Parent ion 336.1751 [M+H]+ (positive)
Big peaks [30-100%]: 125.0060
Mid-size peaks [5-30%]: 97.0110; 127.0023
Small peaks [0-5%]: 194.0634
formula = C17H25N3O2S
fragments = 125.0060 C6H5OS+; 97.0110 C5H5S+
smiles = Cc1cscc1C(=O)N1CCN(C(C)C(=O)N2CCCC2)CC1
instrument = Bruker timsTOF Pro 2
collision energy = 60 eV
ccs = 185.5
